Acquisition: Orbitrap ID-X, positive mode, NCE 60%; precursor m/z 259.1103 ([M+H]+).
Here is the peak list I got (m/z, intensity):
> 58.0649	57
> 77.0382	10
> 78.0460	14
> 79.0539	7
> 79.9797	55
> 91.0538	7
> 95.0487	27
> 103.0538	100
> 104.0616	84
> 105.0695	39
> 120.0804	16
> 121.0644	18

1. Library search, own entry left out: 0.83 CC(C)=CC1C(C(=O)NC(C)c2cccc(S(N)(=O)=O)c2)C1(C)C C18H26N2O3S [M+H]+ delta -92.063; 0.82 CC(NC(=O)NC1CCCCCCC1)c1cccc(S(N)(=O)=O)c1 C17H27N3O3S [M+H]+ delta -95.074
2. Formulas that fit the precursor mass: C12H11FN6 (+0.4 ppm), C10H20ClFO4 (-1.5 ppm), C11H18N2O3S (-3.1 ppm), C9H12F2N6O (-4.0 ppm); 13 CHNOPSFCl formulas within 5 ppm
3. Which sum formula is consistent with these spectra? C11H18N2O3S
4. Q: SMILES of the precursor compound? CC(O)CNC(C)c1cccc(S(N)(=O)=O)c1
